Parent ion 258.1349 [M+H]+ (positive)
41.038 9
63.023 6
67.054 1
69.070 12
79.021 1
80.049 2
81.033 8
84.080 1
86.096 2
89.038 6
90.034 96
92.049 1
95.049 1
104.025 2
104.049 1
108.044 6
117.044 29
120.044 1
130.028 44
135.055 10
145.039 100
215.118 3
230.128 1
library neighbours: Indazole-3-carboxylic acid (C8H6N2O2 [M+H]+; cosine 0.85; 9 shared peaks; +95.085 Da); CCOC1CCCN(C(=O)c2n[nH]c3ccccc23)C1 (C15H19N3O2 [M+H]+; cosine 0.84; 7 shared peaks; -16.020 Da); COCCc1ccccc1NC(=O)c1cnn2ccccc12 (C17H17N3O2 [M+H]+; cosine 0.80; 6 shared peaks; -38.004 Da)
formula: C13H15N5O
precursor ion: C13H16N5O+
fragments: 130.028 C8H4NO+, 90.034 C6H4N+, 69.070 C5H9+
smiles: CC1CCCN1C(=O)c1ccc(-c2nn[nH]n2)cc1
instrument: Orbitrap ID-X
collision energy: 60% (normalized)
